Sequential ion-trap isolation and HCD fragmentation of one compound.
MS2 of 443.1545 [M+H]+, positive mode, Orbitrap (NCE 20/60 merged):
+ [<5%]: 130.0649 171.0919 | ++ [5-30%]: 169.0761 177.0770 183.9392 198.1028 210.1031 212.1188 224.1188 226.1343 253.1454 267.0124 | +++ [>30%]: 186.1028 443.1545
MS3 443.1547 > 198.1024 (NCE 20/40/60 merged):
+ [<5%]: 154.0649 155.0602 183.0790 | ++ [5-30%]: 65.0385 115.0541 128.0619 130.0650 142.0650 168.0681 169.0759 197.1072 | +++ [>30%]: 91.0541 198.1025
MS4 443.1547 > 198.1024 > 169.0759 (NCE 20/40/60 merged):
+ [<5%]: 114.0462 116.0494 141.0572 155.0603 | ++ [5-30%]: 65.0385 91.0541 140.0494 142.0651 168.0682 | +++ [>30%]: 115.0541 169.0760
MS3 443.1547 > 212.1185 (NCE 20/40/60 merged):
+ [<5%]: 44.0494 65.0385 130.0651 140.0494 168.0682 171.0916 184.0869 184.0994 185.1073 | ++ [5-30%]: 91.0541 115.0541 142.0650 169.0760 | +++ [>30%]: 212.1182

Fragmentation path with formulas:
C22H24FN4O3S+ -(C10H12FNO3S)-> C12H12N3+ -(CH3N)-> C11H9N2+
C22H24FN4O3S+ -(C9H10FNO3S)-> C13H14N3+
1. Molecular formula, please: C22H23FN4O3S
2. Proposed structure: COc1ccc(F)cc1S(=O)(=O)N1CCN(c2ccc(-c3ccccc3C)nn2)CC1
